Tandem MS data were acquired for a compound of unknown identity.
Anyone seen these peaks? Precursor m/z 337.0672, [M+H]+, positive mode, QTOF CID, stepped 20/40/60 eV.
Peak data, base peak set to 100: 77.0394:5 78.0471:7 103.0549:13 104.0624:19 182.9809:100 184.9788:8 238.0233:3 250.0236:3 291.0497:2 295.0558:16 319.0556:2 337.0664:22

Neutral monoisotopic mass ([M+H]+): 337.0672 - 1.0073 = 336.0599 Da
The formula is C14H17BrN4O (+4.0 ppm, RDBE 8).
Main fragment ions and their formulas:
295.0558 C12H16BrN4+, loss of ketene (C2H2O)
182.9809 C8H8Br+, loss of C6H10N4O
104.0624 C8H8+, loss of C6H10BrN4O
103.0549 C8H7+, loss of C6H11BrN4O
77.0394 C6H5+, loss of C8H13BrN4O; phenyl
Which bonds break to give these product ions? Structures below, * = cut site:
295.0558 *NCCc1cn(Cc2cccc(C)c2Br)nn1
182.9809 *Cc1cccc(C)c1Br
104.0624 *Cc1cccc(C)c1*
103.0549 *Cc1cccc(C)c1*
The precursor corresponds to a C14H17BrN4O species with structure CC(=O)NCCc1cn(Cc2cccc(C)c2Br)nn1.
